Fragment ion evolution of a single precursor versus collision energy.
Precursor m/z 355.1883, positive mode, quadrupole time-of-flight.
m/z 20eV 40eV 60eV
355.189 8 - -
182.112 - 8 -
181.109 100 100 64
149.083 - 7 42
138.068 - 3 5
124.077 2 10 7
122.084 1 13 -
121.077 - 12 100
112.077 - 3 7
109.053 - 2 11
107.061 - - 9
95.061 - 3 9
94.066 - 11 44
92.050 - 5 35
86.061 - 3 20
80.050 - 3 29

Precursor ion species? [M+H]+. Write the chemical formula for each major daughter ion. 181.109 C8H13N4O+; 149.083 C7H9N4+; 109.053 C4H5N4+; 94.066 C6H8N+; 92.050 C6H6N+; 86.061 C4H8NO+; 80.050 C5H6N+. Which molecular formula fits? C18H22N6O2. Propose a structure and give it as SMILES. c1(C2CN(Cc3nc(CCc4ccccc4)no3)CC2OC)c[nH]nn1.
